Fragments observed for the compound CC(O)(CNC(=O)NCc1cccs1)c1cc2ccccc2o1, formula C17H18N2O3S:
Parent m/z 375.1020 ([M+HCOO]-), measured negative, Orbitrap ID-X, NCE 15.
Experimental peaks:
{"mz": 44.998, "i": 100}
{"mz": 211.054, "i": 20} "C9H11N2O2S-"
{"mz": 216.066, "i": 3} "C12H10NO3-"
{"mz": 285.106, "i": 33} "C16H17N2OS-"
{"mz": 329.096, "i": 76} "C17H17N2O3S-"
{"mz": 375.101, "i": 7}
